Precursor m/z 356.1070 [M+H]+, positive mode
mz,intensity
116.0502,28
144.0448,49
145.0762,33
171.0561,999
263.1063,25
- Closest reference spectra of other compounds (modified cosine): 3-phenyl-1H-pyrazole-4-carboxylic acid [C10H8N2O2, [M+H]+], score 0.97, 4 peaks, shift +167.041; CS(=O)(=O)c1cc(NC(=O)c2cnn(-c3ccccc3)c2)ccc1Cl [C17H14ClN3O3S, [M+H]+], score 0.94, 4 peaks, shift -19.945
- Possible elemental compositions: C12H22ClF4NO2S (+0.4 ppm), C18H15ClFN5 (-0.8 ppm), C18H17N3O3S (+1.9 ppm); 95 CHNOPSFCl formulas within 10 ppm
- Give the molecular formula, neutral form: C18H17N3O3S
- Which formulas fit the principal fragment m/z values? 171.0561 C10H7N2O+; 145.0762 C9H9N2+
- Canonical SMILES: CCS(=O)(=O)c1ccc(NC(=O)c2cnn(-c3ccccc3)c2)cc1
- Instrument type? Bruker timsTOF Pro 2
- Energy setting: 40 eV
- Collision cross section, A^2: 193.8
